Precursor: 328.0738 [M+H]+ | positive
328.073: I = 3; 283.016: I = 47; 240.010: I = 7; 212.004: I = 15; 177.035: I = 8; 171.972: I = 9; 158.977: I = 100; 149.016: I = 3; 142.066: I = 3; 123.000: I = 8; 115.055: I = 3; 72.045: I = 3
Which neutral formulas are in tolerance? C12H17F3NO2PS (-1.4 ppm), C8H14F5N3O3S (-3.3 ppm), C13H15Cl2N5O (+3.5 ppm), C9H13N9OS2 (-5.9 ppm), C11H19ClFN3OS2 (+7.1 ppm); 79 CHNOPSFCl formulas within 10 ppm. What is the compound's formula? C13H15Cl2N5O. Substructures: urea; benzene ring; aryl chloride. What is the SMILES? CN(C)C(=O)NCc1cn(Cc2c(Cl)cccc2Cl)nn1. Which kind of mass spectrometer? Bruker timsTOF Pro 2. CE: 20/40/60 eV combined. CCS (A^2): 173.1.
